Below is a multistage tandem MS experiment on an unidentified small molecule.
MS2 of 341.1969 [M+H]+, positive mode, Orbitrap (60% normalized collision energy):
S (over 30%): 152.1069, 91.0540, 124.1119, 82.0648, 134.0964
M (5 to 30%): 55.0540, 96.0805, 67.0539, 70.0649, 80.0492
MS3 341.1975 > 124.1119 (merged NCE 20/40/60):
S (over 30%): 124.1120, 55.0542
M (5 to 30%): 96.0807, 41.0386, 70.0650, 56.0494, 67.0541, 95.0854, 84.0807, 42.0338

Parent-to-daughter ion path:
C19H25N4O2+ -(C11H11N3O2)-> C8H14N+
formula	C19H24N4O2
smiles	CNC(=O)c1cc2cc(NC(=O)C3CCN(C4CC4)CC3)ccc2[nH]1
